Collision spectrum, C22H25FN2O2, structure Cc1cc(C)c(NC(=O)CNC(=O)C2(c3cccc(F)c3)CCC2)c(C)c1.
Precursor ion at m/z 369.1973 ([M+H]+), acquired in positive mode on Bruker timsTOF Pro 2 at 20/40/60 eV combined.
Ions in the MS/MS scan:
high	109.0452 [C7H6F+]	136.1125 [C9H14N+]	149.0765 [C10H10F+]
mid	121.0453 [C8H6F+]	206.0982 [C12H13FNO+]	234.0931 [C13H13FNO2+]
low	119.0858 [C9H11+]	121.0889 [C8H11N+]	129.0703 [C10H9+]	134.0530 [C9H7F+]	177.0714 [C11H10FO+]
